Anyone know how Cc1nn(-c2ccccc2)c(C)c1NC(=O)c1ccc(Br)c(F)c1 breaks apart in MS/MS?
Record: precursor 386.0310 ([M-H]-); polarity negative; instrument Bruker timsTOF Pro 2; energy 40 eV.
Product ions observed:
172.9409 / 1.00 (C6H3BrF-) | 78.9179 / 0.82 (Br-) | 386.0295 / 0.12 (C18H14BrFN3O-) | 152.9342 / 0.10 (C6H2Br-) | 171.0559 / 0.08 |
143.0606 / 0.06 | 212.0824 / 0.04 (C12H10N3O-) | 215.9453 / 0.02
